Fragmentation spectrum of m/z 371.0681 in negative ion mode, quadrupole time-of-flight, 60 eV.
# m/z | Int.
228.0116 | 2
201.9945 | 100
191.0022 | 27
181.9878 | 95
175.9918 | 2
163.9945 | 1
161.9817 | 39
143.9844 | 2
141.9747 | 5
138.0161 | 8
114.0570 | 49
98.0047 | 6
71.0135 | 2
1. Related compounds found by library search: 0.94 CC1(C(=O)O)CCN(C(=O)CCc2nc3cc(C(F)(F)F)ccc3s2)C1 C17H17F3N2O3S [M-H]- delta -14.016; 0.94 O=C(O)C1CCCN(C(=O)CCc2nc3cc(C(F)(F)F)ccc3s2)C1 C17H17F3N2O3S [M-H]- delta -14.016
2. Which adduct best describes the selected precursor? [M-H]-
3. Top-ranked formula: C16H15F3N2O3S
4. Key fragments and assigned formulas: 181.9878 C8H2F2NS-; 161.9817 C8HFNS-; 114.0570 C5H8NO2-
5. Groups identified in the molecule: carboxylic acid; amide; benzene ring; pyrrolidine; thiazole; trifluoromethyl
6. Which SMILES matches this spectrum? O=C(O)C1CCN(C(=O)CCc2nc3cc(C(F)(F)F)ccc3s2)C1
